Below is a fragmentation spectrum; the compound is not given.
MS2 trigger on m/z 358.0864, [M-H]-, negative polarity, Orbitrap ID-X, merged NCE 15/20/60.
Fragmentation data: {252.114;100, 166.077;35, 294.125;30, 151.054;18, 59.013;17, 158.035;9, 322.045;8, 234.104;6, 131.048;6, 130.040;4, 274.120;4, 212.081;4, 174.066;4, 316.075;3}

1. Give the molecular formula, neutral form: C14H18FN3O5S
2. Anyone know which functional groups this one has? ester; amide; aniline nitrogen; sulfonamide; benzene ring; aryl fluoride
3. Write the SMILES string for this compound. CC(=O)OC(C)(C)C(=O)Nc1cc2c(cc1F)N(C)S(=O)(=O)N2C
